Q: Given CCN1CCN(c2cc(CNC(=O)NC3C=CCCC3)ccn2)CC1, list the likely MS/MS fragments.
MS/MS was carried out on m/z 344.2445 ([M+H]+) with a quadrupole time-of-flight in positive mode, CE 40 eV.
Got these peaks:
- large (> 30 %): 176.0823 [C9H10N3O+]
- medium (5–30 %): 148.0872 [C8H10N3+]	193.1084 [C9H13N4O+]	202.0979 [C11H12N3O+]	273.1716 [C15H21N4O+]
- small (≤ 5 %): 98.0968 [C6H12N+]	150.1030 [C8H12N3+]	204.1136 [C11H14N3O+]
Collision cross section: 194.5
